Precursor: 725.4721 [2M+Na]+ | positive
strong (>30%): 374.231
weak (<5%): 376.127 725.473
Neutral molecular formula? C20H33NO4. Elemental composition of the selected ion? C40H66N2NaO8+. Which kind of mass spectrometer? Bruker timsTOF Pro 2. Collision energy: 20 eV. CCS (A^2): 274.2.
